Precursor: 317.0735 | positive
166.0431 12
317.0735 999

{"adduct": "[M+H]+", "neutral_mass": "316.0664", "formula": "C11H16N4O3S2", "smiles": "CCc1nc2sc(C)nn2c1S(=O)(=O)N1CCOCC1", "name": "4-({6-ETHYL-2-METHYLIMIDAZO[2,1-B][1,3,4]THIADIAZOL-5-YL}SULFONYL)MORPHOLINE", "instrument": "Orbitrap ID-X", "collision_energy": "NCE 20%"}
